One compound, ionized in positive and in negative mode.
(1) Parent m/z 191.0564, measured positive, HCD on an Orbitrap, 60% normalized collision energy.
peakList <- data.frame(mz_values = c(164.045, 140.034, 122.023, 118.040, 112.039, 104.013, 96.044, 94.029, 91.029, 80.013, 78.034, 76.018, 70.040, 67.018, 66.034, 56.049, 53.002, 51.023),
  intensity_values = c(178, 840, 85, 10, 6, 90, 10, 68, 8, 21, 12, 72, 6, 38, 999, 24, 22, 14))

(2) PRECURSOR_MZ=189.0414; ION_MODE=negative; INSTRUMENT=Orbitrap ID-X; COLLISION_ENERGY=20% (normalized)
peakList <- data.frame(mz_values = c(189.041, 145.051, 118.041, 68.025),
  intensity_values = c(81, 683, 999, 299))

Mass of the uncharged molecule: 190.0491 from 191.0564 as [M+H]+, 190.0487 from 189.0414 as [M-H]-.
{"formula": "C8H6N4O2", "fragments": "from the [M+H]+ precursor, 122.023 C6H4NO2+; 104.013 C6H2NO+; 94.029 C5H4NO+; 76.018 C5H2N+", "smiles": "c1(-n2cncn2)cc(C(=O)O)ccn1"}
